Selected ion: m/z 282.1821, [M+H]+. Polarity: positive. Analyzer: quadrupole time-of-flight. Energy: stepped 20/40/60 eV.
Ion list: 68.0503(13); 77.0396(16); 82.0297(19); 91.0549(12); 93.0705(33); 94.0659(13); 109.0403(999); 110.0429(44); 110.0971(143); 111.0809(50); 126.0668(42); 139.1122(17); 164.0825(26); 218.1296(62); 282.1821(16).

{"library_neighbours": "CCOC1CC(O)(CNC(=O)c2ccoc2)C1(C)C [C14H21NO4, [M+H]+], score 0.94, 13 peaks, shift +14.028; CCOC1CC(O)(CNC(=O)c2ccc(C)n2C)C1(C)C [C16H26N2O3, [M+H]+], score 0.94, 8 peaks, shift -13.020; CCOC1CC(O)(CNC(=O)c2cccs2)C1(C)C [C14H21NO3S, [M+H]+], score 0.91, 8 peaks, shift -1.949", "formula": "C14H23N3O3", "smiles": "CCOC1CC(O)(CNC(=O)c2cnn(C)c2)C1(C)C", "name": "N-[(3-ethoxy-1-hydroxy-2,2-dimethylcyclobutyl)methyl]-1-methyl-1H-pyrazole-4-carboxamide"}
